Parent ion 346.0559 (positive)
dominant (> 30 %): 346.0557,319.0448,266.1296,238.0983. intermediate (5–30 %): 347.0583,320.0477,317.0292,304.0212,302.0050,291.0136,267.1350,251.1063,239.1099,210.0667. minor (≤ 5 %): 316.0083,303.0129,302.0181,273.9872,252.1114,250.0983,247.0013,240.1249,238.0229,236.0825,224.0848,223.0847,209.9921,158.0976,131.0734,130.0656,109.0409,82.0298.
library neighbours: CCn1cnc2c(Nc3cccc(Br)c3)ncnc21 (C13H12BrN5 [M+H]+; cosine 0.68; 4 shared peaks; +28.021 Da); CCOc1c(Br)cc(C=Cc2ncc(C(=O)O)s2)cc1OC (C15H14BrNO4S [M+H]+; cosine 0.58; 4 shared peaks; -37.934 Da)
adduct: [M+H]+
formula: C16H16BrN3O
fragments: 266.1296 C16H16N3O+, 251.1063 C15H13N3O+, 238.0983 C14H12N3O+
rdbe: 10
groups: amide; benzene ring; pyrimidine; aryl bromide
smiles: CCc1cc(Br)cc2c1N(C(=O)c1cncnc1)CCC2
instrument: Bruker timsTOF Pro 2
collision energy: 20/40/60 eV combined
ccs: 245.9
